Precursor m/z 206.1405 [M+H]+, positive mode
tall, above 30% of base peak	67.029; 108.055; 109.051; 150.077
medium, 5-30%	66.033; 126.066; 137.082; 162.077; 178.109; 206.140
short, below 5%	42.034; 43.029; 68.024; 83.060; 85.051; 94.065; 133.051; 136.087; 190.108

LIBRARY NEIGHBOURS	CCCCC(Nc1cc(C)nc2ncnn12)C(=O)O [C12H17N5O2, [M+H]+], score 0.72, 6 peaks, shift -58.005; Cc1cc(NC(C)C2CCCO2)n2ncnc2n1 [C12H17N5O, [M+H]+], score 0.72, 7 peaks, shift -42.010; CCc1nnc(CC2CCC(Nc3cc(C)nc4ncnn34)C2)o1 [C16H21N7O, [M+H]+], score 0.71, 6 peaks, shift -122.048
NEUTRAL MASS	205.1327
CANDIDATE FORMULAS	C10H15N5 (+2.3 ppm), C7H16FN5O (-3.2 ppm)
FORMULA	C10H15N5
RDBE	6
CLASS	Triazolopyrimidines
NAME	trapidil
SMILES	N(CC)(CC)c1cc(C)nc2ncnn12
INSTRUMENT	Orbitrap ID-X
COLLISION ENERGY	60% (normalized)
